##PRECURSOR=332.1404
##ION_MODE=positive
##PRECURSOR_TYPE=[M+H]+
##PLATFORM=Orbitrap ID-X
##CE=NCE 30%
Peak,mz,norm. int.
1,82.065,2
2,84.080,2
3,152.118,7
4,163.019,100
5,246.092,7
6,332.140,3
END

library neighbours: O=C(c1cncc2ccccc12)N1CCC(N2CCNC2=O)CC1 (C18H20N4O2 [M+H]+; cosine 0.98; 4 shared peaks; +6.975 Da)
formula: C17H18FN3O3
smiles: O=C(c1cc(F)cc2ccoc12)N1CCC(N2CCNC2=O)CC1
